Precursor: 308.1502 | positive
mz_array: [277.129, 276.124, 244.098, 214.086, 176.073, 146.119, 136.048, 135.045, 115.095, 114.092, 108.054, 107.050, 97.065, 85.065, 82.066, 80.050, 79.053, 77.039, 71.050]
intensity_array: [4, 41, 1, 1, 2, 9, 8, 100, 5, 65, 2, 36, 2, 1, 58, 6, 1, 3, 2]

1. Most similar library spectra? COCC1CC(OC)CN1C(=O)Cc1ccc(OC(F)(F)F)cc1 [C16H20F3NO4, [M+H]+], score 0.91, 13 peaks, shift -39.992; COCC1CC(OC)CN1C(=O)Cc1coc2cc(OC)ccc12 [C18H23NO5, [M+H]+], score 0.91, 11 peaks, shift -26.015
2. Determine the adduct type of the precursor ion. [M+H]+
3. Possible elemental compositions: C17H17N5O (-1.3 ppm), C16H21NO5 (+3.1 ppm), C14H18FN5O2 (-5.0 ppm), C10H22N5O4P (+6.5 ppm), C15H22N3O2P (-6.6 ppm); 23 CHNOPSFCl formulas within 10 ppm
4. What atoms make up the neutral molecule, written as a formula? C16H21NO5
5. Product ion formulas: 276.124 C15H18NO4+; 146.119 C7H16NO2+; 135.045 C8H7O2+; 114.092 C6H12NO+; 107.050 C7H7O+; 82.066 C5H8N+; 80.050 C5H6N+
6. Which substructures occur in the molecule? carboxylic acid, amide, methoxy, benzene ring, pyrrolidine
7. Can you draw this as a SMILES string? OC(=O)c1ccc(CC(=O)N2CC(OC)CC2COC)cc1
8. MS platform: Bruker timsTOF Pro 2
9. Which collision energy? 40 eV
